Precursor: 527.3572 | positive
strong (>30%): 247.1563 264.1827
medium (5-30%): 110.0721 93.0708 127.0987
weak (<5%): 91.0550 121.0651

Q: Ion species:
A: [2M+H]+
Q: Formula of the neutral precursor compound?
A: C13H21N5O
Q: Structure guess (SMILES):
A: CCn1ncc(CNC(=O)C2CC3CC(N)C3C2)n1
Q: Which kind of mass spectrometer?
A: Bruker timsTOF Pro 2
Q: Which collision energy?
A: stepped 20/40/60 eV
Q: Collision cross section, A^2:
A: 233.6
